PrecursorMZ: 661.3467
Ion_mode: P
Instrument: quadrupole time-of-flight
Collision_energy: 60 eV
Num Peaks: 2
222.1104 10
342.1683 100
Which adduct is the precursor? [2M+Na]+. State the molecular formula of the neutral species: C18H25NO4. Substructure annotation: amide, alcohol, methoxy, benzene ring, piperidine. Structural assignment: Cc1ccc2c(c1)CCC(C(=O)N1CCC(CO)(OC)CC1)O2. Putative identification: [4-methoxy-1-(6-methyl-3,4-dihydro-2H-1-benzopyran-2-carbonyl)piperidin-4-yl]methanol.
